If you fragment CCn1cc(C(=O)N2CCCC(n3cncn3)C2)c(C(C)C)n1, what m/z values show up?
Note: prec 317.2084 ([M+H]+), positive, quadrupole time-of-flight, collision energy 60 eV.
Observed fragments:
69.0451 (rel. 16)
80.0497 (rel. 6) C5H6N+
81.0449 (rel. 34) C4H5N2+
82.0653 (rel. 8) C5H8N+
92.0500 (rel. 24) C6H6N+
94.0533 (rel. 6) C5H6N2+
95.0249 (rel. 4)
95.0614 (rel. 4) C5H7N2+
97.0770 (rel. 13) C5H9N2+
107.0613 (rel. 7) C6H7N2+
109.0404 (rel. 60)
109.0769 (rel. 46) C6H9N2+
110.0604 (rel. 7) C6H8NO+
119.0610 (rel. 45) C7H7N2+
121.0405 (rel. 8) C6H5N2O+
122.0485 (rel. 15)
137.0717 (rel. 100) C7H9N2O+
137.1084 (rel. 15) C8H13N2+
147.0928 (rel. 9) C9H11N2+
165.1034 (rel. 38) C9H13N2O+
CCS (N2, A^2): 177.2
